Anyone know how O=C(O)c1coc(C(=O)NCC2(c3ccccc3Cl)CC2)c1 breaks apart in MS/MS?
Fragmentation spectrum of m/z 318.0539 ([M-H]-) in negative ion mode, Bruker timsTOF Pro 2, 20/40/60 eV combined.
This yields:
pico m/z 318.055, int. 7 / pico m/z 274.065, int. 100 / pico m/z 256.054, int. 2 / pico m/z 238.088, int. 11 / pico m/z 210.093, int. 21 / pico m/z 110.025, int. 3
Collision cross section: 183.4
